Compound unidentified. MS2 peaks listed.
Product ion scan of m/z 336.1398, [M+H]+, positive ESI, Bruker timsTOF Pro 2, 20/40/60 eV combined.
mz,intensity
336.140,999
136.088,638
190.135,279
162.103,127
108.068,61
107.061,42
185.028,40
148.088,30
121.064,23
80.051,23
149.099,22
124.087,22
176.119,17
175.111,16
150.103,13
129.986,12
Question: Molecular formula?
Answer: C16H19ClFN5
Question: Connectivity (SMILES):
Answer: C(C)c1cc(N2CCC(Nc3ncc(Cl)cc3F)CC2)ncn1
